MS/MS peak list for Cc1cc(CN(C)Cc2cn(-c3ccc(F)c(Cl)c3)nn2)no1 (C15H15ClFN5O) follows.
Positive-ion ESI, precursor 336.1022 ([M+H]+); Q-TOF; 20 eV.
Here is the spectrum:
{"masses": [182.0173, 225.0597, 308.0969, 127.0872, 139.0875, 153.1028, 336.1037, 211.0440, 212.0510, 265.0544, 196.0330, 253.0657, 163.0864, 121.0766, 82.0659, 172.0330],
 "heights": [100, 82, 45, 40, 25, 22, 21, 9, 9, 8, 6, 5, 4, 3, 3, 2]}
